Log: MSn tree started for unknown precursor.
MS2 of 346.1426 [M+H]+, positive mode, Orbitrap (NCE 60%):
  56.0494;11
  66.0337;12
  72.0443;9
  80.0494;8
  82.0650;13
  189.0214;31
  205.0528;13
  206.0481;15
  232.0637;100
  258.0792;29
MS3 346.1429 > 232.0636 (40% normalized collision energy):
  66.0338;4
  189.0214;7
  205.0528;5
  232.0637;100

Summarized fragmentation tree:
C17H21ClN5O+ -(C5H10N2O)-> C12H11ClN3+
formula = C17H20ClN5O
smiles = CNC(=O)CN1CCN(c2ccc(-c3ccccc3Cl)nn2)CC1
